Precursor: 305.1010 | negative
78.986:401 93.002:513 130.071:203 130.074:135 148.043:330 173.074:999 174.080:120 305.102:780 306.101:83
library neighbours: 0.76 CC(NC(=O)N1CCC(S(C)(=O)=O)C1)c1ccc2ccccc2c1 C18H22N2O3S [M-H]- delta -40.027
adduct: [M-H]-
neutral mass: 306.1072
candidate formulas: C12H14N6O4 (+2.0 ppm), C12H22N2O3S2 (+3.6 ppm), C13H15FN6S (+6.5 ppm), C7H20F2N6OS2 (-8.3 ppm), C11H21F3O4S (-9.8 ppm); 48 CHNOPSFCl formulas within 10 ppm
formula: C12H22N2O3S2
smiles: CC1(CNC(=O)NC2CCCS(=O)(=O)C2)CCCS1
instrument: Bruker timsTOF Pro 2
collision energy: stepped 20/40/60 eV
ccs: 174.6
